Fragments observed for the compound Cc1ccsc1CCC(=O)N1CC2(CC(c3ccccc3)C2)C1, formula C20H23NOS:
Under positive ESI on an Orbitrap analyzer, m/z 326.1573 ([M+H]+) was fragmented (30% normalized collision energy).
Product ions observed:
56.0495 | 2 (C3H6N+)
70.0651 | 2 (C4H8N+)
79.0542 | 6 (C6H7+)
82.0650 | 4 (C5H8N+)
91.0542 | 43 (C7H7+)
111.0262 | 100 (C6H7S+)
115.0542 | 9 (C9H7+)
125.0418 | 7 (C7H9S+)
129.0698 | 84 (C10H9+)
142.0777 | 4 (C11H10+)
157.1011 | 83 (C12H13+)
174.1278 | 53 (C12H16N+)
214.1339 | 3
326.1560 | 13 (C20H24NOS+)
